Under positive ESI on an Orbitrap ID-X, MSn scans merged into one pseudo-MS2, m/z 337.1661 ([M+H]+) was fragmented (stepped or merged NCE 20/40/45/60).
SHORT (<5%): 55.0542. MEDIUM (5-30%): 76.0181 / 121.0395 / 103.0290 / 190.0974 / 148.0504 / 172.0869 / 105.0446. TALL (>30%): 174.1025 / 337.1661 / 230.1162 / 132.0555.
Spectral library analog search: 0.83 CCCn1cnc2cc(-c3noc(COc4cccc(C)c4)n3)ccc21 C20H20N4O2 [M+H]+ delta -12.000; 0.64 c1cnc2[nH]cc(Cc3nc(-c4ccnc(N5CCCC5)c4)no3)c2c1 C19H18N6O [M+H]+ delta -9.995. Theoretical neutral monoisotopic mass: 336.1586. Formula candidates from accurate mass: C11H22ClFN8O (-0.3 ppm), C19H20N4O2 (+0.6 ppm), C12H20N10S (-1.5 ppm), C13H26Cl2N6 (-2.3 ppm); 23 CHNOPSFCl formulas within 5 ppm. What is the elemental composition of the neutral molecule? C19H20N4O2. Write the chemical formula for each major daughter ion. 132.0555 C7H6N3+; 103.0290 C6H3N2+; 76.0181 C5H2N+. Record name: 4-{5-[(3-METHYLPHENOXY)METHYL]-1,2,4-OXADIAZOL-3-YL}-2-(PYRROLIDIN-1-YL)PYRIDINE. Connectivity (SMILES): Cc1cccc(OCc2nc(-c3ccnc(N4CCCC4)c3)no2)c1.
